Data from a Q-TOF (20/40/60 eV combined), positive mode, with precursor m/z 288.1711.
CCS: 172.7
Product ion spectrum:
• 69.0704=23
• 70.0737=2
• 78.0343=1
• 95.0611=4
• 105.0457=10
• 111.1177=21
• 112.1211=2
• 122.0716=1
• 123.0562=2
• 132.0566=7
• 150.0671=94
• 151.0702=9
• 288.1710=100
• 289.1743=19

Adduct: [M+H]+
Neutral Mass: 287.1634
Formula: C16H21N3O2
Groups: pyridine
Smiles: Cc1ccc(-c2noc(C3CCC(C)(C)CC3)n2)c(=O)[nH]1
